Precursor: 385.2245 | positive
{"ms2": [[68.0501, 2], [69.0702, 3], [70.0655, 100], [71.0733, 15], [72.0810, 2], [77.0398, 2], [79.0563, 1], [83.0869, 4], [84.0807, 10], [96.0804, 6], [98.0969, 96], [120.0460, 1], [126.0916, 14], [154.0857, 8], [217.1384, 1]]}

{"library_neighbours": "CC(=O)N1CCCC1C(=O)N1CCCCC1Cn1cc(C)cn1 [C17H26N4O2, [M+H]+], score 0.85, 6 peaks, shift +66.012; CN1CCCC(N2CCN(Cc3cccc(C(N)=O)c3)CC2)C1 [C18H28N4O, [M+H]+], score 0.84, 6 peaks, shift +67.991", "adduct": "[M+H]+", "neutral_mass": "384.2161", "candidate_formulas": "C21H28N4O3 (+2.8 ppm), C11H26F2N10O3 (+3.9 ppm), C14H33N4O6P (+9.0 ppm); 56 CHNOPSFCl formulas within 10 ppm", "formula": "C21H28N4O3", "fragments": "126.0916 C7H12NO+, 98.0969 C6H12N+, 96.0804 C6H10N+, 84.0807 C5H10N+, 83.0869 C6H11+, 71.0733 C4H9N+, 70.0655 C4H8N+, 69.0702 C5H9+", "groups": "lactam, tertiary amine, benzene ring, pyrrolidine", "smiles": "n1oc(CC2CCCCNC2=O)nc1-c1ccc(OCCN2CCCC2)cc1", "instrument": "Bruker timsTOF Pro 2", "collision_energy": "60 eV", "ccs": "206.1"}
